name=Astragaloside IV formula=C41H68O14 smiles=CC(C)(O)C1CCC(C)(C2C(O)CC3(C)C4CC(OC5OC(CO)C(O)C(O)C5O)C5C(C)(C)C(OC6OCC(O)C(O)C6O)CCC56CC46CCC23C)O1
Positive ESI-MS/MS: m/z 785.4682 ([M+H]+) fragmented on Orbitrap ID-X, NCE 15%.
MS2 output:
m/z  intensity
107.085  24
125.096  110
141.127  34
143.107  1000
437.344  36
455.353  30
